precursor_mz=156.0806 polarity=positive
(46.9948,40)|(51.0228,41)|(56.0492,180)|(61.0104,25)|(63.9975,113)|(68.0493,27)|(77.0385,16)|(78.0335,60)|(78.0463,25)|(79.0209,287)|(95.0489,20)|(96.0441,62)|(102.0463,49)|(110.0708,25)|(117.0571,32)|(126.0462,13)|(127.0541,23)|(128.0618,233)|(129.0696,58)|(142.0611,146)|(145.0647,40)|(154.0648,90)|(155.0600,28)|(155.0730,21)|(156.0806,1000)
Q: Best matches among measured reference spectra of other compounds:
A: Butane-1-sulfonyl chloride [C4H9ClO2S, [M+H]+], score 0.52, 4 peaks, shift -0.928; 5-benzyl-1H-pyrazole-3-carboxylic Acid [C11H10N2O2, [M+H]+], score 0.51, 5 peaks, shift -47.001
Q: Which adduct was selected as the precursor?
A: [M+H-2H2O]+
Q: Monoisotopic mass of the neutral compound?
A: 191.0946
Q: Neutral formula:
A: C11H13NO2
Q: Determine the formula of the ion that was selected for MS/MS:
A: C11H10N+
Q: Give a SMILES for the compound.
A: O=C(O)c1ccccc1N1CCCC1
Q: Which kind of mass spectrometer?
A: Orbitrap ID-X, MSn scans merged into one pseudo-MS2
Q: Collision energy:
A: merged NCE 20/40/60
